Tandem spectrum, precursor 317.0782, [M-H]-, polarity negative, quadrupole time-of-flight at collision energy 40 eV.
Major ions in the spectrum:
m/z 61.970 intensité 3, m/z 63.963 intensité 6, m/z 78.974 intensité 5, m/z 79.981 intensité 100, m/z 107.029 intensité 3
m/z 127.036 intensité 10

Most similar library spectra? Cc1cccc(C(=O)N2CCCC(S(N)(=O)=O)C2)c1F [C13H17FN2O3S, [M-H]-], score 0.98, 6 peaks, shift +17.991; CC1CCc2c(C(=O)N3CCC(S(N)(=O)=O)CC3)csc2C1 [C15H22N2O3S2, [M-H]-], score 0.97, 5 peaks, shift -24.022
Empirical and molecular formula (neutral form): C13H16F2N2O3S
Which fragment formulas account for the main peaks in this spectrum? 127.036 C7H5F2-, 79.981 H2NO2S-, 78.974 HNO2S-, 63.963 O2S-, 61.970 NOS-
What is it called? 1-[4-(difluoromethyl)benzoyl]piperidine-3-sulfonamide
Report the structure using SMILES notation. c1(C(F)F)ccc(C(=O)N2CCCC(S(N)(=O)=O)C2)cc1
